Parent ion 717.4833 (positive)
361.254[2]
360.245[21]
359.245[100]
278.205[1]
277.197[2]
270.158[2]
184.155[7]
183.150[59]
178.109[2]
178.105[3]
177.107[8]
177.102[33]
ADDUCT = [2M+H]+
FORMULA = C20H30N4O2
SMILES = CC1CC1C(=O)NC1CCN(C(=O)c2c[nH]nc2C2CCCCC2)CC1
INSTRUMENT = Bruker timsTOF Pro 2
COLLISION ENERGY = stepped 20/40/60 eV
CCS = 280.8
